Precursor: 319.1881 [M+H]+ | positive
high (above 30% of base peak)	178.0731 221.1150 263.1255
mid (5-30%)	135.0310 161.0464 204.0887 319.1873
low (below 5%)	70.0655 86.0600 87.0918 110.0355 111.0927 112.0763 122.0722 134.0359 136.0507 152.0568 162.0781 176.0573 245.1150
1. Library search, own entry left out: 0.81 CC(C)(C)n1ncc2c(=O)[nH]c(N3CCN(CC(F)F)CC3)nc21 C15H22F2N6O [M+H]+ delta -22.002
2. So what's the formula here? C15H22N6O2
3. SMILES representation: CC(=O)N1CCN(c2nc3c(cnn3C(C)(C)C)c(=O)[nH]2)CC1
4. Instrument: Bruker timsTOF Pro 2
5. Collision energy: 20/40/60 eV combined
6. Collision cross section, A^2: 180.8
